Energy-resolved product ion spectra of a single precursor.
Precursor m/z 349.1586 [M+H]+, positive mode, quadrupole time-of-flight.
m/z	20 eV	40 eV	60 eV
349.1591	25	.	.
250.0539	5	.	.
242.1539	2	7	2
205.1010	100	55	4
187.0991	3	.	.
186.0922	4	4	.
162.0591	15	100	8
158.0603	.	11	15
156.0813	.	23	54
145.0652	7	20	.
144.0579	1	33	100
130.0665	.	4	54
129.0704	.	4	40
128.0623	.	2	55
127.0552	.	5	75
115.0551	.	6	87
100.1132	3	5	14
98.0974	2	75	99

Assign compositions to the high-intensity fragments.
162.0591 C6H12NO2S+; 156.0813 C11H10N+; 145.0652 C10H9O+; 144.0579 C10H8O+; 129.0704 C10H9+; 128.0623 C10H8+; 127.0552 C10H7+; 115.0551 C9H7+
Molecular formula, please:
C18H24N2O3S
Which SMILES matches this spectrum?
O=S(=O)(NCCOc1cccc2ccccc12)N1CCCCCC1
Assigned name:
N-[2-(naphthalen-1-yloxy)ethyl]azepane-1-sulfonamide
